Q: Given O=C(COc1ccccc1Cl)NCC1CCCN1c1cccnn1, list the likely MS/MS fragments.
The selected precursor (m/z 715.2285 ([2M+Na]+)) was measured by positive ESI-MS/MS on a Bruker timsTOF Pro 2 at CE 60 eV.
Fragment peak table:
strong (>30%): 369.109 [C17H19ClN4NaO2+]
medium (5-30%): 184.085 242.115 [C13H17NNaO2+]
weak (<5%): 92.048 [C4H7NNa+] 182.069
CCS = 262.1
